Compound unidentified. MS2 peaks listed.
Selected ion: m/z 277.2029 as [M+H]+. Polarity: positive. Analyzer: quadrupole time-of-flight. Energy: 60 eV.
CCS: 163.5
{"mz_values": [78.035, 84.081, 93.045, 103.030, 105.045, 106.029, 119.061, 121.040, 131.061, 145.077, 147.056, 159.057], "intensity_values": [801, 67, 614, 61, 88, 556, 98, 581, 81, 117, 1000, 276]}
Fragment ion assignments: 147.056 C8H7N2O+, 121.040 C6H5N2O+, 106.029 C6H4NO+, 93.045 C5H5N2+, 78.035 C5H4N+
Any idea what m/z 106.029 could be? C6H4NO+
Which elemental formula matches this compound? C15H24N4O
Functional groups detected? amide, secondary amine, aniline nitrogen, pyridine, piperidine
Annotated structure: CC1(C)CC(Nc2ncccc2C(N)=O)CC(C)(C)N1
Record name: 2-[(2,2,6,6-tetramethylpiperidin-4-yl)amino]pyridine-3-carboxamide
